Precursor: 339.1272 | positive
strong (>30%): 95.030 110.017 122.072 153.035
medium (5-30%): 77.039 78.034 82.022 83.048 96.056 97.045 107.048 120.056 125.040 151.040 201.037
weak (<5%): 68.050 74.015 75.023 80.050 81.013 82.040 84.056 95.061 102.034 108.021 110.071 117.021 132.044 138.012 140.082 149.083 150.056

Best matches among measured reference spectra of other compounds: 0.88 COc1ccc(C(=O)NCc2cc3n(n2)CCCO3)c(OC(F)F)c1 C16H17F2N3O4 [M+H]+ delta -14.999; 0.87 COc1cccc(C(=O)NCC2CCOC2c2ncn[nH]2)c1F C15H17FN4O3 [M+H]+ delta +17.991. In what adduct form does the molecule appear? [M+H]+. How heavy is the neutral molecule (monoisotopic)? 338.1190. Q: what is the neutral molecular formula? C15H16F2N4O3. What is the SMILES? c1(OC(F)F)cc(OC)ccc1C(=O)NC1CCc2ncnn2C1. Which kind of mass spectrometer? Bruker timsTOF Pro 2. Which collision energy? 60 eV. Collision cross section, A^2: 176.2.
